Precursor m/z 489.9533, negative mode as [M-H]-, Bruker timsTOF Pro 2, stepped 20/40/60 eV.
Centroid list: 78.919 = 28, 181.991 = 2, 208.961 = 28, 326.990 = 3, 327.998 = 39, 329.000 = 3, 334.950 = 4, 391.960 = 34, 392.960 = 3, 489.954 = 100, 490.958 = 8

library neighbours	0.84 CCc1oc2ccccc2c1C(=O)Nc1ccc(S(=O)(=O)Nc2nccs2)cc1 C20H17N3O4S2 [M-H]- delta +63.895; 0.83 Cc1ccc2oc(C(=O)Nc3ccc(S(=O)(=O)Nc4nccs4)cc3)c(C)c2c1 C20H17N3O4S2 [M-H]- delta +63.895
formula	C19H14BrN3O4S2
fragments	391.960 C16H11BrNO4S-; 327.998 C16H11BrNO2-; 78.919 Br-
smiles	Cc1c(C(=O)Nc2ccc(S(=O)(=O)Nc3nccs3)cc2)oc2ccc(Br)cc12
